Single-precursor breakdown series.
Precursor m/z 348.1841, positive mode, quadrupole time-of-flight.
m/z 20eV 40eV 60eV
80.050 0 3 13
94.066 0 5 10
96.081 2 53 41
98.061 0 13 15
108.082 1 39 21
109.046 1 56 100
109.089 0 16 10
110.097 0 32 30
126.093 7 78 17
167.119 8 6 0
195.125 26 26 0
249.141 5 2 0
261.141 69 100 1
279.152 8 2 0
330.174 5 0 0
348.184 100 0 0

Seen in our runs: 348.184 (C17H23FN5O2+) tops the low-energy scan, 109.046 (C7H6F+) tops the high-energy scan.
1. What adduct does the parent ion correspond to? [M+H]+
2. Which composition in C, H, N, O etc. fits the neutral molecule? C17H22FN5O2
3. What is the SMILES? O=C(CN1CCCC(O)(Cn2ccnn2)C1)NCc1ccccc1F
